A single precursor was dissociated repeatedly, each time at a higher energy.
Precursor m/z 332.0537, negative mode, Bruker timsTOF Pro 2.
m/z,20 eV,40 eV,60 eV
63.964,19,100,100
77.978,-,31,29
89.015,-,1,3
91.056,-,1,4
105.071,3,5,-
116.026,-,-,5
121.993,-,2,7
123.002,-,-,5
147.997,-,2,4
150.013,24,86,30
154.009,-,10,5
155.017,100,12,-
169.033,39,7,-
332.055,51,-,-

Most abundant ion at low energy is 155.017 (C7H7O2S-); at high energy it is 63.964 (O2S-).
ADDUCT	[M-H]-
FORMULA	C15H15N3O2S2
SMILES	O=S(=O)(CCNc1ncnc2sccc12)Cc1ccccc1
